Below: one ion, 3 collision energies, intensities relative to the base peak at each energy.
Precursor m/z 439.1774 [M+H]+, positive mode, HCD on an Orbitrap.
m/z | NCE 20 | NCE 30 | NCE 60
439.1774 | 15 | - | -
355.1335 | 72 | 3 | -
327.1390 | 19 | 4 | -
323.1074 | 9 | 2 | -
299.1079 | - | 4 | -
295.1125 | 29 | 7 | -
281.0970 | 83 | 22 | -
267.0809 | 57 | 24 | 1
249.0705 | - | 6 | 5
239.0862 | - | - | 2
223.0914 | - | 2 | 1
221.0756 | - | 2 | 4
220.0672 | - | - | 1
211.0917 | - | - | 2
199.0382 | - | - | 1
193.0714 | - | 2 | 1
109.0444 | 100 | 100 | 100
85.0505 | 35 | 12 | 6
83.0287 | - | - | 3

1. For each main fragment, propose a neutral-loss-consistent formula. 355.1335 C21H20FO4+; 327.1390 C20H20FO3+; 295.1125 C19H16FO2+; 281.0970 C18H14FO2+; 109.0444 C7H6F+; 85.0505 C2H5N4+
2. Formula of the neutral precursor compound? C23H23FN4O4
3. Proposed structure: CCOc1cc(C2C(C(=O)OC)=C(C)Nc3ncnn32)ccc1OCc1ccccc1F
